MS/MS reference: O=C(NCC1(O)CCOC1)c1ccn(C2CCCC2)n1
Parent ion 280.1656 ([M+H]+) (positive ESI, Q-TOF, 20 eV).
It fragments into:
280.166 (794, C14H22N3O3+), 262.156 (518, C14H20N3O2+), 192.114 (477, C10H14N3O+), 181.098 (24), 163.087 (999, C9H11N2O+), 95.024 (42, C4H3N2O+), 83.050 (360, C5H7O+)
